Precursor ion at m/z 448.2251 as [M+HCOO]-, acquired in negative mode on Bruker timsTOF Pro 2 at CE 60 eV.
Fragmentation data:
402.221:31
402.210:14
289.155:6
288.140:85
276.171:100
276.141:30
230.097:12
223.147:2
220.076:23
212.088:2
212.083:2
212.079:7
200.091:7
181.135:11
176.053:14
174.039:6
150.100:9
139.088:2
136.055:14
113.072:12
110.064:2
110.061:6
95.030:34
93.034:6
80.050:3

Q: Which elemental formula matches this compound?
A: C22H30FN3O3
Q: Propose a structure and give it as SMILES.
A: O=C(NC1(c2ccc(F)cc2)CCOCC1)C1CCN(C(=O)N2CCCC2)CC1
